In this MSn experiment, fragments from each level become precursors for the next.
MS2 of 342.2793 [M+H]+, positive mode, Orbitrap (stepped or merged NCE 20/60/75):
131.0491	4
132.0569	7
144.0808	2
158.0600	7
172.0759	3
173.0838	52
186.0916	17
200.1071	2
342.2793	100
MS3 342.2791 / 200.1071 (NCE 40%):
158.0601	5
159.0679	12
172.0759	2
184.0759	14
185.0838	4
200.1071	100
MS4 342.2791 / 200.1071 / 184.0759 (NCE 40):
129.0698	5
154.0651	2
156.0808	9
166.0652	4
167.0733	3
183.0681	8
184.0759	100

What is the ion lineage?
C23H36NO+, minus C10H22 gives C13H14NO+, minus CH4 gives C12H10NO+
Q: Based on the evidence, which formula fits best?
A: C23H35NO
Q: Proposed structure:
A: c1c(CCCCCCCCCCCCC)n(C)c2ccccc2c1=O
Q: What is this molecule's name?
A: Dihydroevocarpine
Q: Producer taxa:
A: Tetradium ruticarpum
